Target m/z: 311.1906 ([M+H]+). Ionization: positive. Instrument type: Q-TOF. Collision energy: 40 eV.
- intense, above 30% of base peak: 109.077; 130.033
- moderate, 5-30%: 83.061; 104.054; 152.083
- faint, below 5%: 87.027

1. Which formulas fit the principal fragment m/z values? 152.083 C7H10N3O+, 130.033 C5H8NOS+, 109.077 C6H9N2+
2. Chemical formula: C15H26N4OS
3. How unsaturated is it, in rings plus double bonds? 5
4. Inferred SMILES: Cc1nn(C(C)(C)C)cc1C(C)NC(=O)N1CCSCC1
